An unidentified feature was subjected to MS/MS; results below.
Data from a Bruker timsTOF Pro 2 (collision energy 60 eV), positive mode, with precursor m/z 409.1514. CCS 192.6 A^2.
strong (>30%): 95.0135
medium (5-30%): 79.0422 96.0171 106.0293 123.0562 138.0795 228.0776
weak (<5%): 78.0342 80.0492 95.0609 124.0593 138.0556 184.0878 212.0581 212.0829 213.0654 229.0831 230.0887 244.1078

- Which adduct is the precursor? [M+H]+
- Deduce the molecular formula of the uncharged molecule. C21H20N4O5
- Structure, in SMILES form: COc1cc(NC(=O)C(C)NC(=O)c2ccoc2)ccc1NC(=O)c1cccnc1
- Substance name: N-(4-{2-[(furan-3-yl)formamido]propanamido}-2-methoxyphenyl)pyridine-3-carboxamide
